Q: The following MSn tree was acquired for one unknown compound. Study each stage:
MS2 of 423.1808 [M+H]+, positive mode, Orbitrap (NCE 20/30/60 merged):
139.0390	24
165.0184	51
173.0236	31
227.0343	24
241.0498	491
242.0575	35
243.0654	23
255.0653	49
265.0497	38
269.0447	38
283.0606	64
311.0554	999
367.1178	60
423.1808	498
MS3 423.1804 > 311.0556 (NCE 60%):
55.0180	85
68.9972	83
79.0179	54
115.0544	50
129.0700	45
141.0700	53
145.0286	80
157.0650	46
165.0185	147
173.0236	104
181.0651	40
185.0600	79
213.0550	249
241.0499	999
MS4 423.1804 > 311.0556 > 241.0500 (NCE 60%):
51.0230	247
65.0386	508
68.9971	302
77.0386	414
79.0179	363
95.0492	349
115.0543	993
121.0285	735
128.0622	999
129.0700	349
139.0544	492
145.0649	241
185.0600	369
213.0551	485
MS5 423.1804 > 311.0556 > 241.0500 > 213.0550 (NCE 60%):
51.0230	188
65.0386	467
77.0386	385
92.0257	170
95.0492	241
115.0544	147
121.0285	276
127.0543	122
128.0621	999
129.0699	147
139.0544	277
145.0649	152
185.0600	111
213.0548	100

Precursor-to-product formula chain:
C25H27O6+ -(C8H16)-> C17H11O6+ -(C3H2O2)-> C14H9O4+ -(CO)-> C13H9O3+
Q: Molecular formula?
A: C25H26O6
Q: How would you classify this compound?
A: Flavonoids / Flavones
Q: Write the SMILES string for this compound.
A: CC(C)=CCc1c(-c2ccc(O)cc2O)oc2c(CC=C(C)C)c(O)cc(O)c2c1=O
Q: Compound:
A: Mulberrin
Q: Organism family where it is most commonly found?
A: Moraceae
